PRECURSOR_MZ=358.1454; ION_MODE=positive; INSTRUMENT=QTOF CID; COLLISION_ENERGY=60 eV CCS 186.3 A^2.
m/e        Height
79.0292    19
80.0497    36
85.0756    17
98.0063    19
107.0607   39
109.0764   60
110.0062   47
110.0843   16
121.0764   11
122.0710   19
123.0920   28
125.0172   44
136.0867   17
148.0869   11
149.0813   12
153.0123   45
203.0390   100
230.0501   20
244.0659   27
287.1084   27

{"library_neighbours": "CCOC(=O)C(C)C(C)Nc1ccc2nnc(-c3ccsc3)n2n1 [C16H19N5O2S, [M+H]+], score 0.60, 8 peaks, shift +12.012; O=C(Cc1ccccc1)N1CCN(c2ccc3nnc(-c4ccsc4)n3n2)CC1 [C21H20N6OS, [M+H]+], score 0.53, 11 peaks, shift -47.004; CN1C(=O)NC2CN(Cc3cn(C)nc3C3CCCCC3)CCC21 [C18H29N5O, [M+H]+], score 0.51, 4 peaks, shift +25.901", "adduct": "[M+H]+", "candidate_formulas": "C13H26ClFN3O3P (-0.9 ppm), C21H16FN5 (-2.4 ppm), C16H19N7OS (+2.6 ppm), C10H21F2N7O3S (-3.8 ppm), C15H29ClFNOS2 (+5.1 ppm); 69 CHNOPSFCl formulas within 10 ppm", "formula": "C16H19N7OS", "precursor_ion": "C16H20N7OS+", "smiles": "CCNC(=O)N1CCN(c2ccc3nnc(-c4ccsc4)n3n2)CC1"}
